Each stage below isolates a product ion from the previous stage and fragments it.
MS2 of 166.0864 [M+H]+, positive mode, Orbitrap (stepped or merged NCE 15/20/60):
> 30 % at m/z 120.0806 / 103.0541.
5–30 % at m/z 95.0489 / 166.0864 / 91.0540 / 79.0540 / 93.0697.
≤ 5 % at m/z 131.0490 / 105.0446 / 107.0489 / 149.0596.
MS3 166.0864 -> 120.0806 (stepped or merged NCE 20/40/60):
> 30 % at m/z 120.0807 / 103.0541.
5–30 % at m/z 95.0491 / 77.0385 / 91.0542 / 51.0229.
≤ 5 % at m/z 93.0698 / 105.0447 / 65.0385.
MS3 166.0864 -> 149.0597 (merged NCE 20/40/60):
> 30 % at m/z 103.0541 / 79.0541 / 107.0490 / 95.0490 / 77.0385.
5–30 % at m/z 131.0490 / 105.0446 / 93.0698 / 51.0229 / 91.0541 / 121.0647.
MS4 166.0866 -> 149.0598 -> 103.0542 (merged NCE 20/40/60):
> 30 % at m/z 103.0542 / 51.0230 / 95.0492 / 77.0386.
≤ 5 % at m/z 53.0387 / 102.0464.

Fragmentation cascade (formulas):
C9H12NO2+ -(CH2O2)-> C8H10N+
C9H12NO2+ -(H3N)-> C9H9O2+ -(CH2O2)-> C8H7+
1. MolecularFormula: C9H11NO2
2. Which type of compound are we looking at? Amino acids, peptides, and analogues
3. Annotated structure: NC(Cc1ccccc1)C(=O)O
4. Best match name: phenylalanine
